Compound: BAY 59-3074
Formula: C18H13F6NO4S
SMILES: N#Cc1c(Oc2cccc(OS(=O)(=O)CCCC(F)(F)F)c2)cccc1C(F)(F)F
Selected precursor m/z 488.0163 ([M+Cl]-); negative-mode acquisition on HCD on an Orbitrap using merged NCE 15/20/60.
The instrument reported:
mz,intensity,formula
186.017,712,C8H3F3NO-
208.965,51,
234.053,40,C13H7F3N-
278.042,999,
314.019,337,
452.041,29,C18H12F6NO4S-
488.014,705,
